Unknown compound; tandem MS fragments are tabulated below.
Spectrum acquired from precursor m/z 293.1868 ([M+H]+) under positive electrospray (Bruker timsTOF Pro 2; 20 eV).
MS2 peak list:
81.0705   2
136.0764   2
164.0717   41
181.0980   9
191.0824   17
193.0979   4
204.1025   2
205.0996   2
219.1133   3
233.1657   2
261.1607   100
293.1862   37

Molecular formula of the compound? C16H24N2O3
Can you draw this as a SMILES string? COC(C)(CNC(=O)c1cc(O)nc(C(C)C)c1)C1CC1
Exam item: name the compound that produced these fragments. N-(2-cyclopropyl-2-methoxypropyl)-2-hydroxy-6-(propan-2-yl)pyridine-4-carboxamide
